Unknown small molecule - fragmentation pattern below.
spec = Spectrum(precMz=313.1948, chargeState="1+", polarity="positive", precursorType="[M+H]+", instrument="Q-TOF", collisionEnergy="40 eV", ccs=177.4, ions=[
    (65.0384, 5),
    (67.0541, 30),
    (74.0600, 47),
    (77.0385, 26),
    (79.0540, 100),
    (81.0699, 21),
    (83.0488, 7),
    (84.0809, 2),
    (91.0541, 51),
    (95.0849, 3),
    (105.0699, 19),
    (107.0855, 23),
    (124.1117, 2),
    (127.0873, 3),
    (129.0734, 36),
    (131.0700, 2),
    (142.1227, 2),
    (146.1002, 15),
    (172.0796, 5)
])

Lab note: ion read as [M+H]+, so M = 313.1948 - 1.0073 = 312.1875 Da.
There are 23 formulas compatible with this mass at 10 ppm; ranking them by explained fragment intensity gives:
C16H28N2O2S +1.2 ppm, 99%
C16H25FN2O3 +8.3 ppm, 86%
C12H24N8S +9.8 ppm, 83%
C17H29O3P +6.7 ppm, 72%
Flag: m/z 129.0734 has no C16H25FN2O3-derived formula; C16H28N2O2S gives C7H13S+.
C16H28N2O2S is favoured by the fragmentation data (+1.2 ppm; RDBE 4).
Fragments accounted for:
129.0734 C7H13S+, loss of C9H16N2O2
107.0855 C8H11+, loss of C8H18N2O2S
91.0541 C7H7+, loss of C9H22N2O2S
79.0540 C6H7+, loss of C10H22N2O2S
77.0385 C6H5+, loss of C10H24N2O2S
74.0600 C3H8NO+, loss of C13H21NOS
67.0541 C5H7+, loss of C11H22N2O2S
Assign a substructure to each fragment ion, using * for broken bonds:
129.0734 *C1CCC(SCC)C1
Solution: 1-(2-cyclopropyloxan-4-yl)-3-[3-(ethylsulfanyl)cyclopentyl]urea (C16H28N2O2S), SMILES CCSC1CCC(NC(=O)NC2CCOC(C3CC3)C2)C1.
